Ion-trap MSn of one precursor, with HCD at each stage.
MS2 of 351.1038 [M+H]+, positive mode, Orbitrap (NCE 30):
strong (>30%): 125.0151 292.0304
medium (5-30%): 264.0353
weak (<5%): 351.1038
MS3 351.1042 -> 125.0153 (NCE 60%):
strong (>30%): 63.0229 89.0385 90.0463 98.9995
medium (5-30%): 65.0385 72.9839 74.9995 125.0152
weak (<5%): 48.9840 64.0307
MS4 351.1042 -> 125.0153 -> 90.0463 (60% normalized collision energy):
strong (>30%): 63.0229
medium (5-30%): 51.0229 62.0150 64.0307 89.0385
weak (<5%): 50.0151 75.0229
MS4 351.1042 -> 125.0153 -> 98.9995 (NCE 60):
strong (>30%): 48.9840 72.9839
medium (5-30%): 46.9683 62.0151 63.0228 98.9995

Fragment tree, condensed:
C16H20ClN4OS+ -(C9H14N4OS)-> C7H6Cl+ -(Cl)-> C7H6+
C16H20ClN4OS+ -(C9H14N4OS)-> C7H6Cl+ -(C2H2)-> C5H4Cl+
{"formula": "C16H19ClN4OS", "smiles": "C(CC)NC(=O)CSc1cc(NCc2ccc(Cl)cc2)ncn1"}
